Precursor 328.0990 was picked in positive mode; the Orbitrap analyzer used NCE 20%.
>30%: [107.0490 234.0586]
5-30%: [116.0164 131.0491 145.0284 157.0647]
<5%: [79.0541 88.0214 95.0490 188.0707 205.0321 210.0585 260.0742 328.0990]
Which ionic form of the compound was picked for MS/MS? [M+H]+. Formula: C18H17NO3S. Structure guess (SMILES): O=C(c1cc2ccccc2o1)N1CCSC(c2ccco2)CC1.
